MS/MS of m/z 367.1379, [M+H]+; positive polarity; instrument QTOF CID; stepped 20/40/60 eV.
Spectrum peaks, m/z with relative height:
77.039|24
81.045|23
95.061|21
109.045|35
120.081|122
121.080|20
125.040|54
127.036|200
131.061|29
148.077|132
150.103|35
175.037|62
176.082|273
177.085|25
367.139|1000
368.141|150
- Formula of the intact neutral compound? C17H17F3N4O2
- Write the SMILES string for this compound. c1cc(F)c(CNC(=O)c2ccc(N3CCCC3)nn2)c(OC(F)F)c1
- State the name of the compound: N-{[2-(difluoromethoxy)-6-fluorophenyl]methyl}-6-(pyrrolidin-1-yl)pyridazine-3-carboxamide
